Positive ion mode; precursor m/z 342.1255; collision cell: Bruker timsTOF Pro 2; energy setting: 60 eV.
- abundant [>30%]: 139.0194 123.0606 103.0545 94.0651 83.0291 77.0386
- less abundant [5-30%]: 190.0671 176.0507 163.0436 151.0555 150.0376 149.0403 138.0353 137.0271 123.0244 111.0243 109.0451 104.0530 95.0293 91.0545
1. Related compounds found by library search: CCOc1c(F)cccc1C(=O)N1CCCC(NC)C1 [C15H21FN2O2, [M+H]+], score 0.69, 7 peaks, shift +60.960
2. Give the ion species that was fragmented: [M+H]+
3. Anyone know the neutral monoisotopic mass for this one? 341.1176
4. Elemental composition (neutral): C18H16FN3O3
5. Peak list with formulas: 123.0606 C8H8F+; 111.0243 C6H4FO+; 109.0451 C7H6F+; 103.0545 C8H7+; 94.0651 C6H8N+; 91.0545 C7H7+; 83.0291 C5H4F+; 77.0386 C6H5+
6. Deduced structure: CCOc1c(F)cccc1-c1nc(CC(=O)Nc2ccccc2)no1
